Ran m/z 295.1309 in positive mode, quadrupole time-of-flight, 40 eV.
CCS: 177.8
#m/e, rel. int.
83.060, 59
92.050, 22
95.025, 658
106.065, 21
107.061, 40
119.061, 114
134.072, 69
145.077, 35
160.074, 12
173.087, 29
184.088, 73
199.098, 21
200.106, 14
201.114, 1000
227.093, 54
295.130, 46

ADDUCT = [M+H]+
NEUTRAL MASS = 294.1229
PRECURSOR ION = C15H15N6O+
FRAGMENTS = 227.093 C12H11N4O+, 201.114 C11H13N4+, 184.088 C11H10N3+, 95.025 C4H3N2O+
FORMULA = C15H14N6O
RDBE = 12
GROUPS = amide, benzene ring, pyrazole
SMILES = c1ccc(-c2nc(C3CC3)n[nH]2)cc1NC(=O)c1cn[nH]c1
